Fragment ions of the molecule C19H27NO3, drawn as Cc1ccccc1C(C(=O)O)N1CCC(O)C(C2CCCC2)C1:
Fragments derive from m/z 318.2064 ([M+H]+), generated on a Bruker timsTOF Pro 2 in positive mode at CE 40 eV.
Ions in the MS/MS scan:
++ (5-30%)	91.0547 / 131.0494 / 77.0390 / 170.1544 / 84.0814 / 105.0703 / 272.2013
+++ (above 30% of base peak)	149.0599 / 121.0651 / 93.0703 / 152.1437 / 103.0546
CCS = 178.8
